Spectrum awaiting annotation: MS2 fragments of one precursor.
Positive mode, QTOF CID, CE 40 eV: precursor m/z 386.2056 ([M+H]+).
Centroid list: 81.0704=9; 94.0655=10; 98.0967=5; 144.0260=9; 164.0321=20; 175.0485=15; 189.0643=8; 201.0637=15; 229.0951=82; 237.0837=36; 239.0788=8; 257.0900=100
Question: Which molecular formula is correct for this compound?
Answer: C19H26F3N3O2
Question: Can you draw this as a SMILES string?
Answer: COC1CCCCC1NC(=O)C1CCCN(c2ncccc2C(F)(F)F)C1
